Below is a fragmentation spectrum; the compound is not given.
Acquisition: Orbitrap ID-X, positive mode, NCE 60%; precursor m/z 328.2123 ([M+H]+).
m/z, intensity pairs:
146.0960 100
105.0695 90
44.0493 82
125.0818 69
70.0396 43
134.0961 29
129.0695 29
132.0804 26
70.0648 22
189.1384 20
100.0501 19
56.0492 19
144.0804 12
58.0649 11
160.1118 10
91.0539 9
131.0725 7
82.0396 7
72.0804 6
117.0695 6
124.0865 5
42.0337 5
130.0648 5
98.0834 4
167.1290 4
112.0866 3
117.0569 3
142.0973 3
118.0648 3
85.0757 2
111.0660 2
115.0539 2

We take [M+H]+, so the intact neutral weighs 328.2123 - 1.0073 = 327.2050 Da.
Neutral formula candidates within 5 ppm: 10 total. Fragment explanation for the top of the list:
C18H33NS2 -1.3 ppm, 42%
C17H29NO5 +1.4 ppm, 42%
C18H25N5O -2.7 ppm, 100%
Flag: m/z 125.0818 has no C18H33NS2-derived formula; C18H25N5O gives C5H9N4+.
The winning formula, C18H25N5O, shows a -2.7 ppm deviation and RDBE 9.
Main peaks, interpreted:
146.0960 C10H12N+, loss of C8H14N4O
125.0818 C5H9N4+, loss of C13H17NO
105.0695 C8H9+, loss of C10H17N5O
70.0396 C2H4N3+, loss of C16H22N2O
44.0493 C2H6N+, loss of C16H20N4O
Fragment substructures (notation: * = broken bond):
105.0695 *C(*)Cc1ccccc1
70.0396 *c1ncnn1*
Everything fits CC(C)n1ncnc1CN1CCCNC(=O)C1Cc1ccccc1, a C18H25N5O molecule.
